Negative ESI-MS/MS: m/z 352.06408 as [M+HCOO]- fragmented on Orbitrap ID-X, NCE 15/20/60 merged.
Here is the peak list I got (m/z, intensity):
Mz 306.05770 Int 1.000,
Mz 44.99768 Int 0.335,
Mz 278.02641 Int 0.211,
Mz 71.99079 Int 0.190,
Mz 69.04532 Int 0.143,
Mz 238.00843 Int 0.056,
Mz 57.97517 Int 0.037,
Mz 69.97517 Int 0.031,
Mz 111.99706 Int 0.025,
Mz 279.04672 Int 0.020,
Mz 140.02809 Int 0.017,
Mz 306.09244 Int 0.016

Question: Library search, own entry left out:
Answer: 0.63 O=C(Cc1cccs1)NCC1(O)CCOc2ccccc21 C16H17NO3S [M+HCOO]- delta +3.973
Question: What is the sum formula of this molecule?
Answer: C13H14ClN5S
Question: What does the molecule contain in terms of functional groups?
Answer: aniline nitrogen; nitrile; thioether; benzene ring; aryl chloride
Question: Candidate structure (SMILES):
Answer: CCn1c(CNc2ccc(Cl)cc2)nnc1SCC#N
